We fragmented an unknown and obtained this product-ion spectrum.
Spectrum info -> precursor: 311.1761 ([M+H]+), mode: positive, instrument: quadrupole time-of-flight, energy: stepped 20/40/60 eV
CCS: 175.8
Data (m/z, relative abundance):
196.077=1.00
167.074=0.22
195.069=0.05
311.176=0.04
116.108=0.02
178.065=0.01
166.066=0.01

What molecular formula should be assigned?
C19H22N2O2
Candidate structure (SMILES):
O=C(NCCC1CCCO1)c1ccccc1Nc1ccccc1
